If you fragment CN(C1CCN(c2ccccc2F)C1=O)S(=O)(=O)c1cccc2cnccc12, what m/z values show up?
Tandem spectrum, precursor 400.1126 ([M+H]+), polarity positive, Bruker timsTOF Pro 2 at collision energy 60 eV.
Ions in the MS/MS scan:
+++ (> 30 %)	129.058 [C9H7N+]
++ (5–30 %)	102.047,124.056 [C7H7FN+],128.050 [C9H6N+],146.061 [C9H8NO+],178.067 [C10H9FNO+]
+ (≤ 5 %)	118.065 [C8H8N+],157.077 [C10H9N2+]
Ion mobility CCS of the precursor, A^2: 190.6
